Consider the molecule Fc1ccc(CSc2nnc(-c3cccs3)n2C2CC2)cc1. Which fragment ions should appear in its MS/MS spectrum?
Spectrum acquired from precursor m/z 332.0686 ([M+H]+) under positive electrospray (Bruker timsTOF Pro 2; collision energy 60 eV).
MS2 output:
intense (above 30% of base peak) at m/z 109.045.
moderate (5-30%) at m/z 83.029; 110.006.
faint (below 5%) at m/z 89.038.
